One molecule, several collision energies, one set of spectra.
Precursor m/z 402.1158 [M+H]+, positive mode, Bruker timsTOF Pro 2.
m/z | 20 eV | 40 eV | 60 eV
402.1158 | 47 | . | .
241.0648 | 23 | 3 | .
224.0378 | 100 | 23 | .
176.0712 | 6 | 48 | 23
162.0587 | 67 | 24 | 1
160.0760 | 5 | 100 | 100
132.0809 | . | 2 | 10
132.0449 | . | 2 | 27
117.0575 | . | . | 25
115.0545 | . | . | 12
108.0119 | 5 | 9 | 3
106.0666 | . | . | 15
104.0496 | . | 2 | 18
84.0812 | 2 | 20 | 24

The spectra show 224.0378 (C10H10NO3S+) as the strongest signal at low energy, with 160.0760 (C10H10NO+) taking its place at high energy.
1. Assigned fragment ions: 241.0648 C10H13N2O3S+, 224.0378 C10H10NO3S+, 162.0587 C6H12NO2S+, 160.0760 C10H10NO+, 132.0449 C8H6NO+, 117.0575 C8H7N+, 115.0545 C9H7+, 106.0666 C7H8N+
2. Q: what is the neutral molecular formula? C16H23N3O5S2
3. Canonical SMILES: CS(=O)(=O)N1CCC(NS(=O)(=O)c2ccc(N3CCCC3=O)cc2)CC1
